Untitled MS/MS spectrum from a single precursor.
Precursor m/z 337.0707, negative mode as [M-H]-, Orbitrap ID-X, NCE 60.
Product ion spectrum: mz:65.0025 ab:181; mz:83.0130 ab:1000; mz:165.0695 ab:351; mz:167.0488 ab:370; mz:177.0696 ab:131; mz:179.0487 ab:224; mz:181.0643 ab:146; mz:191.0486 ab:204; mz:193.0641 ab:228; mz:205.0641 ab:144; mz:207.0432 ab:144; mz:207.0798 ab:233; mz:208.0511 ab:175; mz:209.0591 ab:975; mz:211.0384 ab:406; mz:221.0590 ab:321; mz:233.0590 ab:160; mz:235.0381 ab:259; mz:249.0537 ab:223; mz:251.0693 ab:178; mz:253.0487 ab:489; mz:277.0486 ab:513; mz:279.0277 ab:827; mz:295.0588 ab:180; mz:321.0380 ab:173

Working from [M-H]-: M = 337.0707 + 1.0073 = 338.0780 Da.
Within 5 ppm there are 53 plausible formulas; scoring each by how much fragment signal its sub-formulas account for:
C9H12F2N6O6 -2.0 ppm, 100%
C8H18F3N4O3PS -2.8 ppm, 100%
C19H14O6 -3.1 ppm, 100%
C10H16FN4O6P -3.5 ppm, 100%
Result: C19H14O6 (-3.1 ppm, RDBE 13). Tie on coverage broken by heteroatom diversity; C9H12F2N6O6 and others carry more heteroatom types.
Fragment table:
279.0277 C16H7O5-, loss of C3H6O
277.0486 C17H9O4-, loss of C2H4O2
253.0487 C15H9O4-, loss of C4H4O2
211.0384 C13H7O3-, loss of C6H6O3
209.0591 C14H9O2-, loss of C5H4O4
Proposed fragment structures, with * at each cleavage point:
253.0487 *c1c(O)c(*)c2oc(=O)cc(-c3ccccc3)c2c1O
Which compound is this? 6,8-diacetyl-5,7-dihydroxy-4-phenyl-2H-chromen-2-one, C19H14O6, SMILES CC(=O)c1c(O)c(C(C)=O)c2oc(=O)cc(-c3ccccc3)c2c1O.
